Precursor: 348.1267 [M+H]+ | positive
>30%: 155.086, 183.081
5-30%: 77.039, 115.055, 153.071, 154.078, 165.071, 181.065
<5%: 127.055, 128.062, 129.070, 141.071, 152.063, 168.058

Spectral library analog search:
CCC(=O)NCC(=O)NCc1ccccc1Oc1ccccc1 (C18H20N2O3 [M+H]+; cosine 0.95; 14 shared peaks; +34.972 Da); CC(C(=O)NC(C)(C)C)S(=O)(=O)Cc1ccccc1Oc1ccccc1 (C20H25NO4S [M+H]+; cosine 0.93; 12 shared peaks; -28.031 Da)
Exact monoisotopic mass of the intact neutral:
347.1191
Neutral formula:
C18H21NO4S
Can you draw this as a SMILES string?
CC(C(=O)N(C)C)S(=O)(=O)Cc1ccccc1Oc1ccccc1
Instrument:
Bruker timsTOF Pro 2
Energy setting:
20/40/60 eV combined
Collision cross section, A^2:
173.8
